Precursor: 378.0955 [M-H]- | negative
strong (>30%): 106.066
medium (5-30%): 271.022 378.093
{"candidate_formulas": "C17H21N3O3S2 (+0.9 ppm), C13H25F3NO2PS2 (+3.0 ppm), C17H21F4NS2 (-6.3 ppm), C18H11F2N7O (+9.1 ppm); 131 CHNOPSFCl formulas within 10 ppm", "formula": "C17H21N3O3S2", "smiles": "c1ccc(S(=O)(=O)N2CCCC(NC(=O)Cc3ccncc3C)C2)s1", "name": "2-(3-methylpyridin-4-yl)-N-[(3R)-1-(thiophene-2-sulfonyl)piperidin-3-yl]acetamide", "instrument": "Bruker timsTOF Pro 2", "collision_energy": "20 eV", "ccs": "186.0"}
